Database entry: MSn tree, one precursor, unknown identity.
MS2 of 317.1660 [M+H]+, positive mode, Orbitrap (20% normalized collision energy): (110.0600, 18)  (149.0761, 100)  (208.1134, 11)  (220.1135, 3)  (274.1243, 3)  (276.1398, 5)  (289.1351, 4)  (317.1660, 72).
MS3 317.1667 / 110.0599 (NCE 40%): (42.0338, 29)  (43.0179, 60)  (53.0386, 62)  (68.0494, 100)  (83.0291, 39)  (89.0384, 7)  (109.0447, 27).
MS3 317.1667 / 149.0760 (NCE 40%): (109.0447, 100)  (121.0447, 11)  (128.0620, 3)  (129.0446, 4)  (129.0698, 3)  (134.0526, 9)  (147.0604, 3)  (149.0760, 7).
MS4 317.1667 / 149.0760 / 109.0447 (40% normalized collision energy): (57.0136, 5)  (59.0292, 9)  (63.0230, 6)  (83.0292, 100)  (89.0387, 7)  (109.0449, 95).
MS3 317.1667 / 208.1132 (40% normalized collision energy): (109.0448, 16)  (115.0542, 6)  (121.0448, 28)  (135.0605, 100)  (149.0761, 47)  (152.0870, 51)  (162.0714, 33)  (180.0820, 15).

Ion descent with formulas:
C18H22FN2O2+, minus C12H14FNO gives C6H8NO+
C18H22FN2O2+, minus C8H12N2O2 gives C10H10F+, minus C3H4 gives C7H6F+
C18H22FN2O2+, minus C6H7NO gives C12H15FNO+
1. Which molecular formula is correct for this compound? C18H21FN2O2
2. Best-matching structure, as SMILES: Cc1noc(C)c1CN(C)C(=O)C1(c2cccc(F)c2)CCC1
